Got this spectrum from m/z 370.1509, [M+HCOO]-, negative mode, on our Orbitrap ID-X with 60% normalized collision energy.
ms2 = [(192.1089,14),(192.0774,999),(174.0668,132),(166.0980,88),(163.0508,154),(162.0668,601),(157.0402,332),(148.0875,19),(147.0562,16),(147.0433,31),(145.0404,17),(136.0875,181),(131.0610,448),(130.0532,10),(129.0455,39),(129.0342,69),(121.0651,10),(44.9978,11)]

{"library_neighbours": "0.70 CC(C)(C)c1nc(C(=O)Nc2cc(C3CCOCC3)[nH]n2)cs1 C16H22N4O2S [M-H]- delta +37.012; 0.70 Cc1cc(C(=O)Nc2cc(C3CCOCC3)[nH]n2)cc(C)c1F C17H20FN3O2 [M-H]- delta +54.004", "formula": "C17H19N5O2", "fragments": "192.0774 C9H10N3O2-, 162.0668 C8H8N3O-, 157.0402 C9H5N2O-, 136.0875 C7H10N3-, 131.0610 C8H7N2-", "smiles": "C1COCCC1c1cc(NC(=O)Cc2ccc3cn[nH]c3c2)n[nH]1"}
